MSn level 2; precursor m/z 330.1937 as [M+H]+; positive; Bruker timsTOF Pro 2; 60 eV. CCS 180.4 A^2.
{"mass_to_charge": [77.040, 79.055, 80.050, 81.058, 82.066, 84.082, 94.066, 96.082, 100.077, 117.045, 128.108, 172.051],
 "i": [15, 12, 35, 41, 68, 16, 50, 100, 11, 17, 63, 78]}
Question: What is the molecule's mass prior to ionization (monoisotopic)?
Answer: 329.1852
Question: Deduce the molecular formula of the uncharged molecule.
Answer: C17H23N5O2
Question: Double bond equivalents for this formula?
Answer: 9
Question: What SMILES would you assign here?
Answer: COC1CC(CN(C)C(=O)c2ncn(-c3ccccc3)n2)N(C)C1
